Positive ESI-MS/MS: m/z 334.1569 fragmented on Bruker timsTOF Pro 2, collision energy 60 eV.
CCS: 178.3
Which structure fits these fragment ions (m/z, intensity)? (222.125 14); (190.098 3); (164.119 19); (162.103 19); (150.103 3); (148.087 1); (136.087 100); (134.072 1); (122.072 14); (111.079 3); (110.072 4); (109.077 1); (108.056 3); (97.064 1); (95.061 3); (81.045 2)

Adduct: [M+H]+
Formula: C17H20FN3O3
Smiles: COC(=O)C1CCc2nnc(C(C)Oc3ccc(F)cc3)n2CC1
Name: methyl 3-[1-(4-fluorophenoxy)ethyl]-5H,6H,7H,8H,9H-[1,2,4]triazolo[4,3-a]azepine-7-carboxylate
